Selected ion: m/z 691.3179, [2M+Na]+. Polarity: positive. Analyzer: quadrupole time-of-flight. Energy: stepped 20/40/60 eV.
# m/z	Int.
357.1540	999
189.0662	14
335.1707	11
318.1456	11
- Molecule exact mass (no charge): 334.1641
- Report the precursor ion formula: C32H44N8NaO8+
- Formula: C16H22N4O4
- Unsaturation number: 8
- What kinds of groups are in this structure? amide, methoxy, benzene ring, imidazole
- Molecular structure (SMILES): COCCN(C(=O)Cn1c(=O)n(C)c2ccccc21)C(C)C(N)=O
- So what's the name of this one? 2-[N-(2-methoxyethyl)-2-(3-methyl-2-oxo-2,3-dihydro-1H-1,3-benzodiazol-1-yl)acetamido]propanamide
